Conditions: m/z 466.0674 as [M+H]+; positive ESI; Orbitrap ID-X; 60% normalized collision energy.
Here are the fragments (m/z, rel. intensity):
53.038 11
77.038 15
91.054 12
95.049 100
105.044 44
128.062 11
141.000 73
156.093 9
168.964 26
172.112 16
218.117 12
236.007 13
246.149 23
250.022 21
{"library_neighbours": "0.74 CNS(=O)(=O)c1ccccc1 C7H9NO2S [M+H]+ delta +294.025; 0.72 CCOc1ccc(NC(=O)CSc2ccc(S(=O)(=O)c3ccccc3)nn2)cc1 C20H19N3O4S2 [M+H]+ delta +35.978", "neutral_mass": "465.0609", "formula": "C21H24BrNO4S", "precursor_ion": "C21H25BrNO4S+", "smiles": "CCOC(=O)C1(Cc2ccccc2Br)CCN(S(=O)(=O)c2ccccc2)CC1"}
